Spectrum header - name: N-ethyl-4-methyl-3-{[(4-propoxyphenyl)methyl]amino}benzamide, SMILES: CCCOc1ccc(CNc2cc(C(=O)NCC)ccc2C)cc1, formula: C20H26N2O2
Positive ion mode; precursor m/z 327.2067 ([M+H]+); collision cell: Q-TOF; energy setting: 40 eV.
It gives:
mz[77.039]=33
mz[107.049]=999
mz[120.081]=38
mz[149.097]=51
mz[191.119]=64
